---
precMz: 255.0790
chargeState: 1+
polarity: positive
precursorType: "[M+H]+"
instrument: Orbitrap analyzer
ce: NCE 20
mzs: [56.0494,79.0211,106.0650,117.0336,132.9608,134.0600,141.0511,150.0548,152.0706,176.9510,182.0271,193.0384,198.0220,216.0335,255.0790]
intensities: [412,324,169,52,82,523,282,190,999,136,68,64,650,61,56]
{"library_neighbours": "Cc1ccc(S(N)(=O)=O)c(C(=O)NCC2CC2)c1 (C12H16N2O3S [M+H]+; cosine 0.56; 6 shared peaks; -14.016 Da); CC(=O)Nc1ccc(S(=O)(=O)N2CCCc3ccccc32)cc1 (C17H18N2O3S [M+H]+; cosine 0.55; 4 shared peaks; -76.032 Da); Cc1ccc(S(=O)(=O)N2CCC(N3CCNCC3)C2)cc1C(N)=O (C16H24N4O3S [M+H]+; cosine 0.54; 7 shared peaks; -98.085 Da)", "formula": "C11H14N2O3S", "precursor_ion": "C11H15N2O3S+", "fragments": "198.0220 C8H8NO3S+, 134.0600 C8H8NO+, 56.0494 C3H6N+", "smiles": "Cc1ccc(S(=O)(=O)NC2CC2)cc1C(N)=O"}
